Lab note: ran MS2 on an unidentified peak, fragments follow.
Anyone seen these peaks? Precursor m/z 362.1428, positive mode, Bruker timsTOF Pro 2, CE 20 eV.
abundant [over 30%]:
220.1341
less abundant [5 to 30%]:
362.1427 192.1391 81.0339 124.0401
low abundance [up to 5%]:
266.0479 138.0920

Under [M+H]+, neutral M equals 362.1428 - 1.0073 = 361.1355 Da.
Formula: C19H23NO4S, +2.1 ppm, RDBE 9 (one of 79 candidates at 10 ppm).
Consistent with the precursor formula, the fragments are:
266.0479 C12H12NO4S+, loss of C7H12
220.1341 C13H18NO2+, loss of C6H6O2S
192.1391 C12H18NO+, loss of C7H6O3S
124.0401 C6H6NO2+, loss of C13H18O2S
81.0339 C5H5O+, loss of C14H19NO3S
The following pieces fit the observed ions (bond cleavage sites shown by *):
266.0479 *NC(=O)c1ccc(CS(=O)(=O)c2ccccc2)o1
220.1341 *Cc1ccc(C(=O)NC2CCCCCC2)o1
124.0401 *Cc1ccc(C(=O)N*)o1
81.0339 *Cc1ccc(*)o1
These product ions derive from O=C(NC1CCCCCC1)c1ccc(CS(=O)(=O)c2ccccc2)o1, molecular formula C19H23NO4S.
